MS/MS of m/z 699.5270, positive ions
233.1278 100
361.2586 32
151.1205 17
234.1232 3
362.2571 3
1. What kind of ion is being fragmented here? [2M+Na]+
2. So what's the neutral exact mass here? 338.2682
3. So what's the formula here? C18H34N4O2
4. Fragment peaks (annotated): 233.1278 C13H17N2O2+; 151.1205 C7H16N2Na+
5. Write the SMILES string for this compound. CN(C)C1CCC(NC(=O)NCCNC(=O)CC2CCCCC2)C1
6. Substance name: 2-cyclohexyl-N-[2-({[(1R,3S)-3-(dimethylamino)cyclopentyl]carbamoyl}amino)ethyl]acetamide
7. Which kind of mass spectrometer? Bruker timsTOF Pro 2
8. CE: 60 eV
9. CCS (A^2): 280.1
